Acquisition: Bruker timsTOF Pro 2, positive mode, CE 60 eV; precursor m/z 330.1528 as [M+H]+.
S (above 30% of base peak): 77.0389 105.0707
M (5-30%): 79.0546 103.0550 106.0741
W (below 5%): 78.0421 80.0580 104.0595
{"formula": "C19H23NO2S", "groups": "amide, benzene ring", "smiles": "Cc1ccc(CS(=O)CC(=O)NCCc2ccccc2C)cc1"}
